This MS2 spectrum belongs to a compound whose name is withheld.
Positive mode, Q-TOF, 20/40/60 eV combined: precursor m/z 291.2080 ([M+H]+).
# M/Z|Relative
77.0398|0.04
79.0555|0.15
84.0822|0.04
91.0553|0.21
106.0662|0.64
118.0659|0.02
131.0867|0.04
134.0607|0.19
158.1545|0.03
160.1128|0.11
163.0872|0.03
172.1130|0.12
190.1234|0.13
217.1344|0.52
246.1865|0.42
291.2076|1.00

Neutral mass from [M+H]+: 291.2080 - 1.0073 = 290.2007 Da.
Entry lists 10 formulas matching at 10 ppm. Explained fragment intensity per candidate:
C14H27FN2O3 +0.5 ppm, 31%
C17H26N2O2 +4.5 ppm, 91%
C12H27ClN6 +7.4 ppm, 32%
C22H26 -9.4 ppm, 9%
C10H23FN8O +9.8 ppm, 48%
Fragments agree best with C17H26N2O2, which has 6 rings plus double bonds and a +4.5 ppm error.
Can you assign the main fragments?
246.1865 C16H24NO+, loss of formamide (or NH3 + CO) (CH3NO)
217.1344 C13H17N2O+, loss of C4H10O
134.0607 C8H8NO+, loss of C9H19NO
106.0662 C7H8N+, loss of C10H19NO2
91.0553 C7H7+, loss of C10H20N2O2; benzyl/tropylium
Fragment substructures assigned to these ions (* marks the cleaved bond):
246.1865 *C(c1ccccc1)N1CCC(OCC(C)C)CC1
217.1344 *C1CCN(C(C(N)=O)c2ccccc2)CC1
134.0607 *C(C(N)=O)c1ccccc1
91.0553 *C(*)c1ccccc1
Our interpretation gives 2-[4-(2-methylpropoxy)piperidin-1-yl]-2-phenylacetamide (C17H26N2O2): CC(C)COC1CCN(C(C(N)=O)c2ccccc2)CC1
